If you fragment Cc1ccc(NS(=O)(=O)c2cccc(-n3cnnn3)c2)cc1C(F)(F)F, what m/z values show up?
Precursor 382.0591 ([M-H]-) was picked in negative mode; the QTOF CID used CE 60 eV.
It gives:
- LOW ABUNDANCE (<5%): 89.028, 173.047
- LESS ABUNDANT (5-30%): 115.030, 174.054 [C8H7F3N-]
- ABUNDANT (>30%): 116.038
CCS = 179.1
